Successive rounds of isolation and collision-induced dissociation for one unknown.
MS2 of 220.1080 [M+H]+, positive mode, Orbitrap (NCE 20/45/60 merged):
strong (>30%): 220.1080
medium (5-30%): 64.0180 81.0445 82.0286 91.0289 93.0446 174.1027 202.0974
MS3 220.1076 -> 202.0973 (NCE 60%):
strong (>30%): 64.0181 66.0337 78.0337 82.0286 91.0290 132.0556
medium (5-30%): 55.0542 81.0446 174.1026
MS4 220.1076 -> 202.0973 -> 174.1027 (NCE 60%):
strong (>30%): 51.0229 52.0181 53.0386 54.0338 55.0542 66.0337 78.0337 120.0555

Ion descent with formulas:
C11H14N3O2+ -(H2O)-> C11H12N3O+ -(CO)-> C10H12N3+
FORMULA: C11H13N3O2
SMILES: CC(C)Cc1nnc2c(C(=O)O)cccn12
